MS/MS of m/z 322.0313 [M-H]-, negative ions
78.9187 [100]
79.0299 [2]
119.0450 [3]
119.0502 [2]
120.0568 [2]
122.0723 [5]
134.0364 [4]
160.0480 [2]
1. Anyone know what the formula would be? C12H14BrN5O
2. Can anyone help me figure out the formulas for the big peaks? 122.0723 C6H8N3-; 78.9187 Br-
3. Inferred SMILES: Cc1cc(=O)[nH]c(CNc2nc(C)nc(C)c2Br)n1
4. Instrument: Bruker timsTOF Pro 2
5. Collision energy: 60 eV
6. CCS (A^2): 175.7
